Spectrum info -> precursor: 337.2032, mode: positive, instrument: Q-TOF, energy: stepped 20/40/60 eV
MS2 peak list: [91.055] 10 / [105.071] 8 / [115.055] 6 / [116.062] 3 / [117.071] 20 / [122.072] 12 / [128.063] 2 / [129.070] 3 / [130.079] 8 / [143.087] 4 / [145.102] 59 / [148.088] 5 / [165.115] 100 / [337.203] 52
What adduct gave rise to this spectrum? [M+H]+. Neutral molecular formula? C20H24N4O. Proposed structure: O=C(C1CCc2ccccc2CC1)N1CCN(c2cccnn2)CC1.
